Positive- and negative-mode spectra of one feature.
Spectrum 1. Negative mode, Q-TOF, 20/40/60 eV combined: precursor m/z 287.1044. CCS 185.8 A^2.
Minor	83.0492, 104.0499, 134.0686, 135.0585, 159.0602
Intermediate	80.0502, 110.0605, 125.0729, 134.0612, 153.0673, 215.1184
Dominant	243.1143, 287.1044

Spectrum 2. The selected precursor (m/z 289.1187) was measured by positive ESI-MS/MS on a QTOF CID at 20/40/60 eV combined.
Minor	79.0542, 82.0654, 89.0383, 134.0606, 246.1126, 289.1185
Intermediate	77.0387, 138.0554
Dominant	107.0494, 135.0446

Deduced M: 288.1117 from 287.1044 as [M-H]-; 288.1114 from 289.1187 as [M+H]+.
Assigned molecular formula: C15H16N2O4
MS2 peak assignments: from the [M-H]- precursor, 243.1143 C14H15N2O2-; 215.1184 C13H15N2O-; 153.0673 C7H9N2O2-; 134.0612 C8H8NO-; 110.0605 C6H8NO-
Deduced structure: CC(C)c1ocnc1C(=O)NCc1ccc(C(=O)O)cc1
